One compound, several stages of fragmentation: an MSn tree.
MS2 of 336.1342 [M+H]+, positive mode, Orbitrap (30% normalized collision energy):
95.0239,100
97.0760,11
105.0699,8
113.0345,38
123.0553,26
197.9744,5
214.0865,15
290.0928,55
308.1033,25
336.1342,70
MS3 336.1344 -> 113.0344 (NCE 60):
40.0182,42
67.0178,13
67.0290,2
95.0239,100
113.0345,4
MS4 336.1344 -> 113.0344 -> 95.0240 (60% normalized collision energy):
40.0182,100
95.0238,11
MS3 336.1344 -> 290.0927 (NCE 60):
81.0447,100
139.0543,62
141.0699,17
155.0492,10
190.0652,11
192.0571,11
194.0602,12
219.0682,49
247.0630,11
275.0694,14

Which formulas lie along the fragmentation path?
C19H18N3O3+ -(C2H6O)-> C17H12N3O2+
What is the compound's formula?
C19H17N3O3
Can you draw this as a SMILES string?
CCn1nccc1C(=O)Nc1cc2oc3ccccc3c2cc1OC
